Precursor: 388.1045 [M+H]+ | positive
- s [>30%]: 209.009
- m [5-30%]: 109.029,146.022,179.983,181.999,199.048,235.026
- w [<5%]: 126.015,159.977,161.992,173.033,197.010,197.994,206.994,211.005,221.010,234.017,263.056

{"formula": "C17H17ClF3N3O2", "groups": "amide, pyridine, piperidine, furan, trifluoromethyl, aryl chloride", "smiles": "c1cc(C(=O)NC2CCN(c3ncc(C(F)(F)F)cc3Cl)CC2)oc1C", "name": "N-{1-[3-chloro-5-(trifluoromethyl)pyridin-2-yl]piperidin-4-yl}-5-methylfuran-2-carboxamide", "instrument": "Bruker timsTOF Pro 2", "collision_energy": "60 eV", "ccs": "185.9"}
